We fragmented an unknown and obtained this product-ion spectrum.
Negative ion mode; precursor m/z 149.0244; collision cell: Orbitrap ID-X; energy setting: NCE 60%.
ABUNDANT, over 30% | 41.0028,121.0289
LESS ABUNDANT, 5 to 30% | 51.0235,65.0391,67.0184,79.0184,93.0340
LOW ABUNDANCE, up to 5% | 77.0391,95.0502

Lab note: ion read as [M-H]-, so M = 149.0244 + 1.0073 = 150.0317 Da.
Exam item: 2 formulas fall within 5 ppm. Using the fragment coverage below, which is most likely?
C8H6O3 -0.1 ppm, 99%
C6H8F2S +1.3 ppm, 9%
The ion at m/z 41.0028 discriminates the candidates: C8H6O3 gives C2HO-, while C6H8F2S offers no subformula.
Fragment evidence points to C8H6O3; deviation -0.1 ppm, 6 rings plus double bonds.
Key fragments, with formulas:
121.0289 C7H5O2-, loss of carbon monoxide (CO)
93.0340 C6H5O-, loss of C2O2
79.0184 C5H3O-, loss of C3H2O2
65.0391 C5H5-, loss of C3O3
41.0028 C2HO-, loss of C6H4O2
Fragmentation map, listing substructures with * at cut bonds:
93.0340 *c1ccc(O)cc1*
Chemical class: Organoheterocyclic compounds > Benzofurans
It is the C8H6O3 compound drawn as O=C1COc2cc(O)ccc21.
